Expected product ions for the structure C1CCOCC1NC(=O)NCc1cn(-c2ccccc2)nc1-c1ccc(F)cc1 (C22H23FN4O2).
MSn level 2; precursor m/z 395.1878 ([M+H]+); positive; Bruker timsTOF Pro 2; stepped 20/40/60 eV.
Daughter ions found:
+++ (> 30 %)	239.099 [C15H12FN2+], 251.099 [C16H12FN2+], 294.105 [C17H13FN3O+]
++ (5–30 %)	395.188 [C22H24FN4O2+], 148.056, 250.091 [C16H11FN2+], 238.090 [C15H11FN2+], 102.092 [C5H12NO+], 130.066, 234.072 [C16H9FN+], 235.080 [C16H10FN+], 117.058, 237.083 [C15H10FN2+], 104.050, 249.083 [C16H10FN2+]
+ (≤ 5 %)	236.076 [C15H9FN2+], 77.039, 224.087, 122.041, 85.066 [C5H9O+]
Ion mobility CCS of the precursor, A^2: 281.2
